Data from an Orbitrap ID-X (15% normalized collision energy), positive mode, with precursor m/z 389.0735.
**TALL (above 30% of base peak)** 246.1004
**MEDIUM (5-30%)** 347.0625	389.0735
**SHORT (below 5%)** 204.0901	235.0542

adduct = [M+H]+
neutral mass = 388.0648
formula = C19H17ClN2O3S
neutral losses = C2H2O (ketene) to 347.0625
class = Indolyl carboxylic acids and derivatives
smiles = CC(=O)Nc1cccc2c1c(Sc1ccc(Cl)cc1)c(C)n2CC(=O)O
